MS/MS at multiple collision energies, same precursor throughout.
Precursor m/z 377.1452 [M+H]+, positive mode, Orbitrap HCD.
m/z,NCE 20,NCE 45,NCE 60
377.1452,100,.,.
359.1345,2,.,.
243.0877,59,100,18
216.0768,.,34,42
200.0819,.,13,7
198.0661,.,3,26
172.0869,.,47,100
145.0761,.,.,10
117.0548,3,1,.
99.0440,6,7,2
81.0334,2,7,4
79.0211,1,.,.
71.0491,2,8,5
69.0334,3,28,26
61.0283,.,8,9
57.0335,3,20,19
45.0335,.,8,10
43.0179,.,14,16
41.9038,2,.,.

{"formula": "C17H20N4O6", "class": "Organoheterocyclic compounds > Pteridines and derivatives > Alloxazines and isoalloxazines", "np_class": "Alkaloids / Pseudoalkaloids / pteridine alkaloids", "smiles": "c12nc3cc(C)c(C)cc3n(CC(O)C(O)C(O)CO)c-1nc(=O)[nH]c2=O", "name": "riboflavin", "reported_from": "Eremothecium gossypii, Homo sapiens, Formica polyctena and others"}
